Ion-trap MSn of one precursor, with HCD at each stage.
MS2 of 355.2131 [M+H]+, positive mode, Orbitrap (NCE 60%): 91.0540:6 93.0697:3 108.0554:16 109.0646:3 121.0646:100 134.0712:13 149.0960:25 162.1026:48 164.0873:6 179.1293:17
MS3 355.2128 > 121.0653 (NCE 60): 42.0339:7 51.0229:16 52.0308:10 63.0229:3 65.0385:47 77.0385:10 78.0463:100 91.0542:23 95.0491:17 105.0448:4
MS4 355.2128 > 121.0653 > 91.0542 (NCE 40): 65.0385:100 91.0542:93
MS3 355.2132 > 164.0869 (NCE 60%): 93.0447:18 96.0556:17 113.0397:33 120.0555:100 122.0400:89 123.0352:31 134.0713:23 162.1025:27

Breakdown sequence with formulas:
C20H27N4O2+ -(C12H18N4O)-> C8H9O+ -(CH2O)-> C7H7+
Formula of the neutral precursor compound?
C20H26N4O2
Library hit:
2-(4-methoxyphenyl)-N-[1-(pyridazin-3-yl)piperidin-3-yl]butanamide
Can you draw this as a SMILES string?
C1CCN(c2cccnn2)CC1NC(=O)C(CC)c1ccc(OC)cc1
